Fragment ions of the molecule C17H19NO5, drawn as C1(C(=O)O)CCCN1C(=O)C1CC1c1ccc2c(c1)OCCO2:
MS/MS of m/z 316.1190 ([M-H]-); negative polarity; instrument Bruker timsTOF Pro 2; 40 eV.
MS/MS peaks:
108.0214: 9 [C6H4O2-]
109.0297: 6 [C6H5O2-]
114.0559: 25 [C5H8NO2-]
119.0497: 20 [C8H7O-]
145.0304: 58 [C9H5O2-]
146.0378: 50 [C9H6O2-]
147.0444: 29 [C9H7O2-]
171.0451: 26 [C11H7O2-]
173.0240: 100 [C10H5O3-]
174.0918: 17 [C11H12NO-]
175.0401: 68 [C10H7O3-]
175.0770: 7 [C11H11O2-]
188.1089: 46 [C12H14NO-]
199.0784: 7 [C13H11O2-]
200.1075: 26 [C13H14NO-]
201.0558: 91 [C12H9O3-]
202.0873: 40 [C12H12NO2-]
216.1028: 58 [C13H14NO2-]
226.0861: 13 [C14H12NO2-]
244.0983: 36 [C14H14NO3-]
